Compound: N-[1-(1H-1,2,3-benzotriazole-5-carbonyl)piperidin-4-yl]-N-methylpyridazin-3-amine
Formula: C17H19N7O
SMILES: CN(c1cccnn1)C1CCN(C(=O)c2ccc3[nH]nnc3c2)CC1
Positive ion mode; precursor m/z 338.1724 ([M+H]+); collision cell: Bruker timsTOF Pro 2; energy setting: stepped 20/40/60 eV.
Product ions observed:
(338.1737; 91) [C17H20N7O+] (310.1674; 21) (229.1094; 21) [C12H13N4O+] (227.0936; 2) [C12H11N4O+] (201.1034; 6) (193.1456; 27) [C10H17N4+] (146.0359; 100) [C7H4N3O+] (118.0302; 59) (110.0717; 30) [C5H8N3+] (90.0350; 32) [C6H4N+] (84.0820; 6) [C5H10N+]
